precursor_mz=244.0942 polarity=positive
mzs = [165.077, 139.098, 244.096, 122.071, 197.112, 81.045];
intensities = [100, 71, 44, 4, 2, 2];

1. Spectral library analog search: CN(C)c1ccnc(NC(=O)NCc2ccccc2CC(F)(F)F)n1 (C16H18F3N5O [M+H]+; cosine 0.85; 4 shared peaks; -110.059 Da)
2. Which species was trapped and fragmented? [M+Na]+
3. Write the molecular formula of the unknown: C12H15NO3
4. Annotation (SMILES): Cc1cc(C)cc(OCC2CNC(=O)O2)c1
5. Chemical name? metaxalone
6. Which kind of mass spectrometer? Orbitrap ID-X
7. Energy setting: NCE 20
